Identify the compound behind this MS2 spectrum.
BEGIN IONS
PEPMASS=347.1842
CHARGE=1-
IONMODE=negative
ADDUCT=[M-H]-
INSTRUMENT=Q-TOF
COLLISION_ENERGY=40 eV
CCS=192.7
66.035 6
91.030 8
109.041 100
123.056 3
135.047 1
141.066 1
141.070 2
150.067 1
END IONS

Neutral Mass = 348.1910
Precursor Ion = C16H23N6O3-
Fragments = 123.056 C6H7N2O-, 109.041 C5H5N2O-, 91.030 C5H3N2-, 66.035 C4H4N-
Formula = C16H24N6O3
Rdbe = 8
Groups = methoxy, urea, pyrrolidine, pyrazole
Smiles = CCCc1cc(NC(=O)N2CC(OC)CC2c2nc(C)no2)n(C)n1
